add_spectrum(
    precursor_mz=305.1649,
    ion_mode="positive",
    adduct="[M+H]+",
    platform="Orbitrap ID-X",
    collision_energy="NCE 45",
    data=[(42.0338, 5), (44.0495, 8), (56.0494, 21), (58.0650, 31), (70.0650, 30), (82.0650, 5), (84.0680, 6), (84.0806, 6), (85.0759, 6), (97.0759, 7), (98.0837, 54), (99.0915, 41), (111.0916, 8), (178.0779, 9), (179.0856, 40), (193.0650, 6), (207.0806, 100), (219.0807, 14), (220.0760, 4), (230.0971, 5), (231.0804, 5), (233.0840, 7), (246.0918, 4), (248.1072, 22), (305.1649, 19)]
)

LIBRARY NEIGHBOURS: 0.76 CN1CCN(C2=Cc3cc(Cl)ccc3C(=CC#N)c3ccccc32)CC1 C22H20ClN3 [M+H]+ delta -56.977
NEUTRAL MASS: 304.1576
CANDIDATE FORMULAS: C20H20N2O (+0.2 ppm), C10H18F2N8O (+1.5 ppm), C7H19F3N8O2 (-2.2 ppm), C9H23ClF2N6O (-4.5 ppm); 11 CHNOPSFCl formulas within 5 ppm
FORMULA: C20H20N2O
FRAGMENTS: 248.1072 C17H14NO+; 207.0806 C15H11O+; 179.0856 C14H11+; 99.0915 C5H11N2+; 98.0837 C5H10N2+; 70.0650 C4H8N+; 58.0650 C3H8N+; 56.0494 C3H6N+
RDBE: 12
GROUPS: tertiary amine; benzene ring; piperazine
SMILES: CN1CCN(c2cc3ccccc3c(=O)c3ccccc23)CC1
